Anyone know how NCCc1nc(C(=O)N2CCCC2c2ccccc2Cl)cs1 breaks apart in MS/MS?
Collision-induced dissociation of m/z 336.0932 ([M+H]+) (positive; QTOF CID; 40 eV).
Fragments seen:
Peak m/z	int	Annotation
98.0065	11	C4H4NS+
112.0223	6	C5H6NS+
125.0161	8	C5H5N2S+
126.0017	100	C5H4NOS+
127.0331	15	C5H7N2S+
129.0706	24	C10H9+
130.0783	39	C10H10+
138.0013	7	C6H4NOS+
155.0282	46	C6H7N2OS+
165.0475	29	C8H9N2S+
CCS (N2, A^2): 174.5
